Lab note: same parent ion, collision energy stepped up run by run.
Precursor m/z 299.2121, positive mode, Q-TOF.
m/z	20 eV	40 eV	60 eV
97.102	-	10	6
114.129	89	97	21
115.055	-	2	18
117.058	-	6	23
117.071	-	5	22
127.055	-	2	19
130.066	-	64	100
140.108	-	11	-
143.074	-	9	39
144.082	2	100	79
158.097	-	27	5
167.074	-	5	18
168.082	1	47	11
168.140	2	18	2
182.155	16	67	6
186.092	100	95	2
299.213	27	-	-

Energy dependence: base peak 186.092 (C12H12NO+) at low CE -> 130.066 (C9H8N+) at high CE.
What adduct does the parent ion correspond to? [M+H]+. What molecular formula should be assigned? C19H26N2O. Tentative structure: CC1CC(C)CN(C(=O)CCCc2c[nH]c3ccccc23)C1. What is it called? 1-(3,5-dimethylpiperidin-1-yl)-4-(1H-indol-3-yl)butan-1-one.
